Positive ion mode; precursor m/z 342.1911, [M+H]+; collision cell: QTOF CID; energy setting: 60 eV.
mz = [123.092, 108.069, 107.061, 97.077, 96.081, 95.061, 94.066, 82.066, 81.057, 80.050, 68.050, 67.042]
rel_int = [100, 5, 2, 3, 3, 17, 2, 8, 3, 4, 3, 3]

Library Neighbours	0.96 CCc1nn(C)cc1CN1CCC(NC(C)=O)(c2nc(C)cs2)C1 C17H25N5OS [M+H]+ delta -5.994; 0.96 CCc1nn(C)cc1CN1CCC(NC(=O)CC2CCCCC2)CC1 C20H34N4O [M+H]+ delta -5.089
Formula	C16H22F3N5
Groups	tertiary amine, piperidine, imidazole, pyrazole, trifluoromethyl
Smiles	CCc1nn(C)cc1CN1CCCC(c2ncc(C(F)(F)F)[nH]2)C1
